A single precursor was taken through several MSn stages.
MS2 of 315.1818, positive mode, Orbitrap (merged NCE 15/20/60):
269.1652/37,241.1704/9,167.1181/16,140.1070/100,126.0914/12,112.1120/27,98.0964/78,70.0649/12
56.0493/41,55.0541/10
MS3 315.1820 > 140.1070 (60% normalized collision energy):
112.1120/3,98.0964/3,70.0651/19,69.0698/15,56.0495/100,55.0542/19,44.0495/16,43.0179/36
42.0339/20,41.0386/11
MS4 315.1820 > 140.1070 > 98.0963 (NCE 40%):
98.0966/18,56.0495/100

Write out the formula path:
C17H23N4O2+ -(C9H9N3O)-> C8H14NO+ -(C2H2O)-> C6H12N+
1. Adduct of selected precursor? [M+H]+
2. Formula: C17H22N4O2
3. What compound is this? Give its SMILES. CC1CCN(C(=O)Cn2cc(C(O)c3ccccc3)nn2)CC1
